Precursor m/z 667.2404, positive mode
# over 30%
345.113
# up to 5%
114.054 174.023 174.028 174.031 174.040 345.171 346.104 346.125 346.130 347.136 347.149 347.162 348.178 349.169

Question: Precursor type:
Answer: [2M+Na]+
Question: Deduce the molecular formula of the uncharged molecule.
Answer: C15H16F2N4O2
Question: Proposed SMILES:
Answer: Fc1cc(C(C)N(C)C(=O)Nc2cc(OC)ncn2)ccc1F
Question: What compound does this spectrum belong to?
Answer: 1-[1-(3,4-difluorophenyl)ethyl]-3-(6-methoxypyrimidin-4-yl)-1-methylurea
Question: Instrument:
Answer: Bruker timsTOF Pro 2
Question: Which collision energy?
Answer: 40 eV
Question: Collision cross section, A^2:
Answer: 248.8
